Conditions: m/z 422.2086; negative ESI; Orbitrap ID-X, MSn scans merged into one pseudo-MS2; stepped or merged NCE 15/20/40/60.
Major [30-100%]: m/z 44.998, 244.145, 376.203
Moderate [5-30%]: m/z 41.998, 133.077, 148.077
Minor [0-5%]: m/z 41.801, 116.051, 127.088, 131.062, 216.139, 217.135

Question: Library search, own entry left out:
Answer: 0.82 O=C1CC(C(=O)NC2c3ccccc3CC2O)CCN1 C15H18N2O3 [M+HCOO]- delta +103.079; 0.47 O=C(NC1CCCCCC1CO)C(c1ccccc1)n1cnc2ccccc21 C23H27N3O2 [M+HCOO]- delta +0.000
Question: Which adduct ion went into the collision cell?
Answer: [M+HCOO]-
Question: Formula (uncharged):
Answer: C23H27N3O2
Question: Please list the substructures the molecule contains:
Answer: amide, benzene ring, pyridine, piperidine
Question: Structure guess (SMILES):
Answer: O=C(NC1CC1c1cccnc1)C1CCN(C(=O)CCc2ccccc2)CC1
